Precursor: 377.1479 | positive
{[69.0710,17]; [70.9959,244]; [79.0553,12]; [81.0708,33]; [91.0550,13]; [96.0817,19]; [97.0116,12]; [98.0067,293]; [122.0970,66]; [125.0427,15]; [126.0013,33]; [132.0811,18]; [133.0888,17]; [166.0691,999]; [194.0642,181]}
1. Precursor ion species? [M+H]+
2. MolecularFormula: C18H24N4OS2
3. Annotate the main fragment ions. 194.0642 C10H12NOS+; 166.0691 C9H12NS+; 98.0067 C4H4NS+
4. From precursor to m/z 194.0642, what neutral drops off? C8H13N3S
5. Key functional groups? amide; piperazine; thiazole
6. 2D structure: Cc1csc(N2CCN(C(=O)c3sc(C4CCCC4)nc3C)CC2)n1
7. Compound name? 1-(2-cyclopentyl-4-methyl-1,3-thiazole-5-carbonyl)-4-(4-methyl-1,3-thiazol-2-yl)piperazine
8. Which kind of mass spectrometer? Bruker timsTOF Pro 2
9. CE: 60 eV
10. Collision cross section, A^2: 194.5
